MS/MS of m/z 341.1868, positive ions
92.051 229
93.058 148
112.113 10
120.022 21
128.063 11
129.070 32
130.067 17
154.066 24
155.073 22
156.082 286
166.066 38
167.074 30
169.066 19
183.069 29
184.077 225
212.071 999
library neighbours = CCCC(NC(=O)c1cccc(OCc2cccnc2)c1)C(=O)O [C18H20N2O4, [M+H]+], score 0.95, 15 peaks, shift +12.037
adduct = [M+H]+
neutral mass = 340.1787
formula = C20H24N2O3
fragments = 212.071 C13H10NO2+; 184.077 C12H10NO+; 167.074 C12H9N+; 166.066 C12H8N+; 156.082 C11H10N+; 93.058 C6H7N+; 92.051 C6H6N+
smiles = CC1CC(CO)CCN1C(=O)c1cccc(OCc2cccnc2)c1
instrument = Bruker timsTOF Pro 2
collision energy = 40 eV
ccs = 180.1
